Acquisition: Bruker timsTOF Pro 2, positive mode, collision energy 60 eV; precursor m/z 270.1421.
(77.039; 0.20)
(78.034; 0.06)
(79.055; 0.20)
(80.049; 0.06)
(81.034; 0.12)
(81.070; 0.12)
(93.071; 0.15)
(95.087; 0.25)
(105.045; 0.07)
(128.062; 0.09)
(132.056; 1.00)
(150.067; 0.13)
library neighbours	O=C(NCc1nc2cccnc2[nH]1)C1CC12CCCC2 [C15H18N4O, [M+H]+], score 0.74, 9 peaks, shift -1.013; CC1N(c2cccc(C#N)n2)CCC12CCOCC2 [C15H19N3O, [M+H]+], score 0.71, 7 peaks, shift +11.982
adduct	[M+H]+
candidate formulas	C15H21ClFN (+0.6 ppm), C13H17F2N3O (+3.2 ppm), C10H24ClN3OS (+7.3 ppm); 15 CHNOPSFCl formulas within 10 ppm
formula	C13H17F2N3O
groups	amide, pyrazole
smiles	C1CCC2C(C1)C2C(=O)Nc1c(C(F)F)n[nH]c1C
